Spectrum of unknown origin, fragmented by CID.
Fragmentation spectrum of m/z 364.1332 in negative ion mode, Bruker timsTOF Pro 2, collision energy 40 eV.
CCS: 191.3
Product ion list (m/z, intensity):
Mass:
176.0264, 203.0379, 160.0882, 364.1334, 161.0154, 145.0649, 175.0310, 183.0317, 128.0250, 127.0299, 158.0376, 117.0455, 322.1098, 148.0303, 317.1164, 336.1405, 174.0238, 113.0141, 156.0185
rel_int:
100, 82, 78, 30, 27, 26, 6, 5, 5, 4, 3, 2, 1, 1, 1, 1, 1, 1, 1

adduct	[M-H]-
formula	C18H16FN7O
smiles	Cc1cc(C(=O)Nc2ccc(-n3cncn3)c(F)c2)c2c(C)nn(C)c2n1
name	N-[3-fluoro-4-(1H-1,2,4-triazol-1-yl)phenyl]-1,3,6-trimethyl-1H-pyrazolo[3,4-b]pyridine-4-carboxamide
